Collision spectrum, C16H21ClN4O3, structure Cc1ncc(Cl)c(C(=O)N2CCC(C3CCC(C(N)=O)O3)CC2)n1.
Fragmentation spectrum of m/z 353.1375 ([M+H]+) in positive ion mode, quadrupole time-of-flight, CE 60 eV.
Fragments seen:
(127.006 100%) (C5H4ClN2+)
(99.995 24%)
(91.055 19%) (C7H7+)
(77.039 8%) (C6H5+)
(93.070 7%) (C7H9+)
(155.001 6%) (C6H4ClN2O+)
(85.980 3%)
